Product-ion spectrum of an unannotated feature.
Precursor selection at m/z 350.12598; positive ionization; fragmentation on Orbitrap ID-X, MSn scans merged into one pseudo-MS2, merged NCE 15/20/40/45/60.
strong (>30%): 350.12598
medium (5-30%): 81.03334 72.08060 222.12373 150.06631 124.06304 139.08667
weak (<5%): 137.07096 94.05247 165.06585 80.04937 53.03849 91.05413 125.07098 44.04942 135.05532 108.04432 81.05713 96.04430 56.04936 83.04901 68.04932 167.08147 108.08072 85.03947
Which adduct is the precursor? [M+H]+. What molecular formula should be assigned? C17H20ClN3O3. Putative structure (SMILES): Cc1nnc(C23COCC2CN(CCOc2ccc(Cl)cc2)C3)o1.
